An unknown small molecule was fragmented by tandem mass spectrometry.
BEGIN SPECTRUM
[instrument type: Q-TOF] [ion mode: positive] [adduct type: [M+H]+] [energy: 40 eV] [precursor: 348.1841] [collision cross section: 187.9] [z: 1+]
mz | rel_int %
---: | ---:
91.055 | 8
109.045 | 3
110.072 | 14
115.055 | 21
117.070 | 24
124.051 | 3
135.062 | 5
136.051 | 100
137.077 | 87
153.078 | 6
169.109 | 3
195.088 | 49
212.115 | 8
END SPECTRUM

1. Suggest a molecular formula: C17H22FN5O2
2. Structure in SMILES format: CNC(=O)Cn1nc(NC(=O)NC(C)c2ccc(C)c(F)c2)cc1C
